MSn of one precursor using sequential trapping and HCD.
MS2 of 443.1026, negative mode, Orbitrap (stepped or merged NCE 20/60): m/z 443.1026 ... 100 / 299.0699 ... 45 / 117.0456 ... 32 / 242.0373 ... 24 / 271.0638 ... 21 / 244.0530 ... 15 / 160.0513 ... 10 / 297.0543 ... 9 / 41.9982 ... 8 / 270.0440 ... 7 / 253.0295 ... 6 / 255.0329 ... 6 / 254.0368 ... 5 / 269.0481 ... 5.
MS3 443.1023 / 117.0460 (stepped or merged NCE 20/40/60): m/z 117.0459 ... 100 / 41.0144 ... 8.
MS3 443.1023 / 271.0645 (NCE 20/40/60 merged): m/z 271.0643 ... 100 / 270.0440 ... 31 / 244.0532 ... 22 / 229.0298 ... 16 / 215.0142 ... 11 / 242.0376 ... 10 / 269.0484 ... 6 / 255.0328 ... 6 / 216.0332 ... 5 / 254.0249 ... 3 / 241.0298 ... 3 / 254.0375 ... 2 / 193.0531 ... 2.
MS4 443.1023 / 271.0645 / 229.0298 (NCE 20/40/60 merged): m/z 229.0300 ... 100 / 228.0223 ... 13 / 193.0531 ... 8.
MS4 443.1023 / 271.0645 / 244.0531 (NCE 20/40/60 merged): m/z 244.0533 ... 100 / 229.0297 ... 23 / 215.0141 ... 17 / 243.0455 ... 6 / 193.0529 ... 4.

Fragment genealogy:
C23H16ClN6O2-, minus C16H11ClN4O2 gives C7H5N2-
C23H16ClN6O2-, minus C8H4N4O gives C15H12ClN2O-, minus C2H4N gives C13H8ClNO-
C23H16ClN6O2-, minus C8H4N4O gives C15H12ClN2O-, minus CHN gives C14H11ClNO-
Q: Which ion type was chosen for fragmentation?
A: [M-H]-
Q: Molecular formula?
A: C23H17ClN6O2
Q: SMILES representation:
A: O=C(c1ccc2nc[nH]c2c1)N1CCc2c(nc3cc(-c4ccccc4Cl)[nH]n3c2=O)C1
